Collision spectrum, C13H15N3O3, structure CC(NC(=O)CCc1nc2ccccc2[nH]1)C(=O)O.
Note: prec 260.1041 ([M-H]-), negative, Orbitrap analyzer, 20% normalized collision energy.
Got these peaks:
88.0398 100 C3H6NO2-
171.0557 27 C10H7N2O-
198.1029 5 C12H12N3-
216.1134 7 C12H14N3O-
242.0927 3 C13H12N3O2-
260.1032 34 C13H14N3O3-
